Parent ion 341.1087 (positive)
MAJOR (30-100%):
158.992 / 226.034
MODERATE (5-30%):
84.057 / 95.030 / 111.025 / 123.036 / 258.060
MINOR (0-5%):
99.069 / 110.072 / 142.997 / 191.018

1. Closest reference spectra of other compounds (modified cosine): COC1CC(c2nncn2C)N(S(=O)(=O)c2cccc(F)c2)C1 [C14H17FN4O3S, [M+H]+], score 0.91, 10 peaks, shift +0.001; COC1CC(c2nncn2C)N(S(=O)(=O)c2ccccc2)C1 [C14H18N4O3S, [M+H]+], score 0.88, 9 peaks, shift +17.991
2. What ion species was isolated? [M+H]+
3. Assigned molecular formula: C14H17FN4O3S
4. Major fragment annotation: 258.060 C11H13FNO3S+, 226.034 C10H9FNO2S+, 158.992 C6H4FO2S+, 95.030 C6H4F+, 84.057 C3H6N3+
5. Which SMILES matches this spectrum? COC1CC(c2nncn2C)N(S(=O)(=O)c2ccccc2F)C1
6. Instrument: Bruker timsTOF Pro 2
7. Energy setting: 40 eV
8. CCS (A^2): 168.3
